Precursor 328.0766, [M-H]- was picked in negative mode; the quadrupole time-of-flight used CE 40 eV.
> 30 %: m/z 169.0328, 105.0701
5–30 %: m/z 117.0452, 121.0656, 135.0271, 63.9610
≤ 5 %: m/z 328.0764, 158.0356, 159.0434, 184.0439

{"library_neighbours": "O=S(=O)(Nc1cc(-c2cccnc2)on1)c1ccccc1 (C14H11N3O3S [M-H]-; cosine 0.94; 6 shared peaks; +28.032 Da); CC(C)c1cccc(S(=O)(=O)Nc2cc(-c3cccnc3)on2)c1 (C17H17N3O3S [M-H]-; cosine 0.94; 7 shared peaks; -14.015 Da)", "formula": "C16H15N3O3S", "fragments": "169.0328 C8H9O2S-, 117.0452 C7H5N2-, 105.0701 C8H9-, 63.9610 O2S-", "smiles": "Cc1ccc(C)c(S(=O)(=O)Nc2cc(-c3cccnc3)on2)c1", "name": "2,5-dimethyl-N-[5-(pyridin-3-yl)-1,2-oxazol-3-yl]benzene-1-sulfonamide"}
